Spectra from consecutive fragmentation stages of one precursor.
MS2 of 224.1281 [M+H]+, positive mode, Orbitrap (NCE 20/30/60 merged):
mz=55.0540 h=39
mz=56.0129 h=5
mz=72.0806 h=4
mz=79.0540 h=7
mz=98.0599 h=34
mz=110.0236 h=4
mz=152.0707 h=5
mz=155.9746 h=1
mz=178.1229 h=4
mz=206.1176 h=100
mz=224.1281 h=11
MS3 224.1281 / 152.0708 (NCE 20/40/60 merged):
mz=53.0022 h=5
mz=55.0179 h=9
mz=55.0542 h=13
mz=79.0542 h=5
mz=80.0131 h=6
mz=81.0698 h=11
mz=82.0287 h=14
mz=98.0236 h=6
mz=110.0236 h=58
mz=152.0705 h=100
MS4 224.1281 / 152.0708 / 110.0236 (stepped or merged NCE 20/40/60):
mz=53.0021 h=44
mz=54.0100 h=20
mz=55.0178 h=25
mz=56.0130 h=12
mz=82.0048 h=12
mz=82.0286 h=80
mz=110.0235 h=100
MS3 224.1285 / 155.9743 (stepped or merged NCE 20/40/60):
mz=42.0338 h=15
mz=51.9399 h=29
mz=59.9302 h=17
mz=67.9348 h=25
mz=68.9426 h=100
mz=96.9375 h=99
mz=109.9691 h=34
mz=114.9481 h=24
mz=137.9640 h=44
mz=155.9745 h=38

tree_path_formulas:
C12H18NO3+, minus C4H8O gives C8H10NO2+, minus C3H6 gives C5H4NO2+
Q: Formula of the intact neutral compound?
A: C12H17NO3
Q: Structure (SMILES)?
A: O=C(O)C1CC=CCC1C(=O)N1CCCC1
